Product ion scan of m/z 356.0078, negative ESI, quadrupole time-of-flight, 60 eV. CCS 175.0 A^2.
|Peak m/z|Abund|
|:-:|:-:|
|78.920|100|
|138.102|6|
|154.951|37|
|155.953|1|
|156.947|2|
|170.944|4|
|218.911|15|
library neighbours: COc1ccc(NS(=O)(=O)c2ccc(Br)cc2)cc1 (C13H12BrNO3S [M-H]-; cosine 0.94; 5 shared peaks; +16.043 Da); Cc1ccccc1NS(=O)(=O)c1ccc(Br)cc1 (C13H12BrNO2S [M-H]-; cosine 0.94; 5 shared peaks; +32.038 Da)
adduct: [M-H]-
formula: C13H16BrN3O2S
precursor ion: C13H15BrN3O2S-
diagnostic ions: 78.920 = bromide
smiles: CC(C)(C)c1cc(NS(=O)(=O)c2ccc(Br)cc2)[nH]n1
name: 4-bromo-N-(3-tert-butyl-1H-pyrazol-5-yl)benzene-1-sulfonamide
